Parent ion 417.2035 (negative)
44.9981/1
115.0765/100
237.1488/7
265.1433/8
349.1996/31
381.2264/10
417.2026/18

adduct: [M+Cl]-
formula: C21H34O6
precursor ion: C21H34ClO6-
fragments: 381.2264 C21H33O6-, 349.1996 C20H29O5-, 265.1433 C15H21O4-, 237.1488 C14H21O3-, 115.0765 C6H11O2-
neutral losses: ClH (hydrogen chloride) to 381.2264
groups: ester; alcohol
smiles: CCCCCC(=O)OC1C=C2COC(O)C2(O)C2(C)C(O)CCC(C)(C)C12
instrument: Orbitrap ID-X
collision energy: NCE 20%
